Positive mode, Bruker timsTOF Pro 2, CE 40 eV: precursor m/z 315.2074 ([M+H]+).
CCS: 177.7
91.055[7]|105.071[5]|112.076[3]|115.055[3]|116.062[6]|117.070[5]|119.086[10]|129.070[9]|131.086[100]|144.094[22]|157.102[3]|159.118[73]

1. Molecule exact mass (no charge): 314.1994
2. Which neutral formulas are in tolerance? C12H26N8S (0.0 ppm), C10H28FN6O2P (+1.9 ppm), C19H26N2O2 (+2.2 ppm), C16H30ClF3 (+4.2 ppm), C12H23FN8O (+7.1 ppm); 18 CHNOPSFCl formulas within 10 ppm
3. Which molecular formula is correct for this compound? C19H26N2O2
4. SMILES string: Cc1cc(C)cc(C2(C(=O)N3CCC(C(N)=O)CC3)CCC2)c1
